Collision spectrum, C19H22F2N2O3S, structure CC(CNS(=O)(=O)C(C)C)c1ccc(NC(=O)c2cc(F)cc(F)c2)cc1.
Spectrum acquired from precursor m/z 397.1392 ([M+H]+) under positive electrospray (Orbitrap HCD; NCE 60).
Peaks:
strong (>30%): 141.015 107.049
medium (5-30%): 135.080
weak (<5%): 131.030
